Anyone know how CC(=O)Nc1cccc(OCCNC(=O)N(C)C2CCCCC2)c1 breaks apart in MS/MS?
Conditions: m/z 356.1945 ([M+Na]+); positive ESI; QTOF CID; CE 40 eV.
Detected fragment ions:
101.071 ... 0.439 <C4H9N2O+> | 174.053 ... 0.197 <C8H9NNaO2+> | 183.152 ... 0.326 <C10H19N2O+> | 243.075 ... 1.000 <C11H12N2NaO3+> | 244.074 ... 0.083 | 356.197 ... 0.063 <C18H27N3NaO3+>
CCS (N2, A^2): 184.5
